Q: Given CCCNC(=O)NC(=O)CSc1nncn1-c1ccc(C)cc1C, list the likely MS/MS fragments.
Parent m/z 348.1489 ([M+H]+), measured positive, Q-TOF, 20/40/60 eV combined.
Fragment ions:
dominant, > 30 %	289.076 [C13H13N4O2S+]
intermediate, 5–30 %	246.070 [C12H12N3OS+], 218.075 [C11H12N3S+], 164.054, 130.066
minor, ≤ 5 %	263.097 [C12H15N4OS+], 191.064, 172.088 [C10H10N3+], 160.100, 159.093, 157.083, 156.082, 143.077
